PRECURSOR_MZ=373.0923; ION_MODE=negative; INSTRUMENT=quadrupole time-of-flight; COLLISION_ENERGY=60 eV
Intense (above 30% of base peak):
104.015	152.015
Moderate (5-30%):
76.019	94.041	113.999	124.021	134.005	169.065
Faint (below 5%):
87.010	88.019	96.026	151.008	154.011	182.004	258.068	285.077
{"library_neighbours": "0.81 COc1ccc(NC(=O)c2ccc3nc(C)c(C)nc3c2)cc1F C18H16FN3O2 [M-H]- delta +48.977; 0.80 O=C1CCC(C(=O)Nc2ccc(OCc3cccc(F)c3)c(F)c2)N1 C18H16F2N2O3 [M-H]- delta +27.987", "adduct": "[M-H]-", "formula": "C18H13F3N4O2", "fragments": "152.015 C7H3FNO2-; 134.005 C7HFNO-; 124.021 C6H3FNO-; 104.015 C6H2NO-; 94.041 C4H4N3-", "smiles": "O=C(Nc1ccc(OC(F)F)c(F)c1)c1cccc(Nc2ncccn2)c1"}
